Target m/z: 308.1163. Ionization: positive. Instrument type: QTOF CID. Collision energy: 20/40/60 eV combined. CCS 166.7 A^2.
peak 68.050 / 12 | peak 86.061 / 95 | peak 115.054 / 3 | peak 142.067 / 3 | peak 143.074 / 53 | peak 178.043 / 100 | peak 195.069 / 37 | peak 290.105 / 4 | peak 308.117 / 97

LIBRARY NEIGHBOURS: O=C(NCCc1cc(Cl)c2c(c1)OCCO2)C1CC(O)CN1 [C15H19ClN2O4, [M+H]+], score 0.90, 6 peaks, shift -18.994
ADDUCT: [M+H]+
FORMULA: C15H18ClN3O2
SMILES: O=C(NCCc1c[nH]c2ccc(Cl)cc12)C1CC(O)CN1
